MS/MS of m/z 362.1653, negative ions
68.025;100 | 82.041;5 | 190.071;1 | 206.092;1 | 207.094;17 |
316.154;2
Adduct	[M+HCOO]-
Formula	C16H20FN5O
Fragments	207.094 C11H12FN2O-, 82.041 C3H4N3-, 68.025 C2H2N3-
Groups	urea, benzene ring, aryl fluoride
Smiles	CC(Cn1cncn1)NC(=O)NCC1(c2cccc(F)c2)CC1
Instrument	Bruker timsTOF Pro 2
Collision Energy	40 eV
Ccs	185.2
